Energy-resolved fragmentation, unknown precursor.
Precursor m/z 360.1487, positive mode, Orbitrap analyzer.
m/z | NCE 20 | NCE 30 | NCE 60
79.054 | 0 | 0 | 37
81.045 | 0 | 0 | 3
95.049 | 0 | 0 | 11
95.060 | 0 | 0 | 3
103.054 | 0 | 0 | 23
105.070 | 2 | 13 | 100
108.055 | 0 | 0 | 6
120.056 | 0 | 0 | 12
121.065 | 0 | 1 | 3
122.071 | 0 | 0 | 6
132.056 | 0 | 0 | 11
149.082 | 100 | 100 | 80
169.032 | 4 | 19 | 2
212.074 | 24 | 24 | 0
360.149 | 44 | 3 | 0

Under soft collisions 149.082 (C7H9N4+) leads; under hard collisions 105.070 (C8H9+) leads.
Name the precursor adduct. [M+H]+. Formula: C17H21N5O2S. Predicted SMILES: Cc1cc2c(NC(C)c3cccc(S(=O)(=O)N(C)C)c3)nccn2n1.
